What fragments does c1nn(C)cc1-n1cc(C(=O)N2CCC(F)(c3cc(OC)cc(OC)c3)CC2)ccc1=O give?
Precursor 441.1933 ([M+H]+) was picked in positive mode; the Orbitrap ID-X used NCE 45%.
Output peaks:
<pre>
150.066;2
160.088;2
161.034;2 [C8H5N2O2+]
174.066;11 [C9H8N3O+]
175.050;3 [C9H7N2O2+]
175.075;2 [C11H11O2+]
176.082;3 [C9H10N3O+]
188.083;2
191.106;19 [C12H15O2+]
202.061;100 [C10H8N3O2+]
203.107;7 [C13H15O2+]
204.077;20 [C10H10N3O2+]
218.118;13 [C13H16NO2+]
231.088;40 [C11H11N4O2+]
</pre>
